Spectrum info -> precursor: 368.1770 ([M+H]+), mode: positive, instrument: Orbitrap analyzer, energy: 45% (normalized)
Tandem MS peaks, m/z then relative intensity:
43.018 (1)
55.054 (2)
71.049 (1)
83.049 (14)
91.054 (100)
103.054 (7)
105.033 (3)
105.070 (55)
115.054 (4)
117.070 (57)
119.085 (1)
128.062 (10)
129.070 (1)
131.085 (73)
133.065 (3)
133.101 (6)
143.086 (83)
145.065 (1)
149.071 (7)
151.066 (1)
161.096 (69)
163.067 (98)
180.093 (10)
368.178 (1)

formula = C21H22FN3O2
smiles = Cn1c(CNC(=O)C2(c3ccccc3)CCOCC2)nc2cc(F)ccc21
